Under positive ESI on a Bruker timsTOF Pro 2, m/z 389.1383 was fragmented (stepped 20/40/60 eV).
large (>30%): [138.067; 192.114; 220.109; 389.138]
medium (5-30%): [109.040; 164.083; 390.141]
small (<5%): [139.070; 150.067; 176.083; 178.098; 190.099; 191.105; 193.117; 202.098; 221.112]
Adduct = [M+H]+
Neutral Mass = 388.1302
Formula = C19H21ClN4O3
Smiles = COc1ccnc(N2CCC(C(=O)N3CCOc4ccc(Cl)cc43)CC2)n1
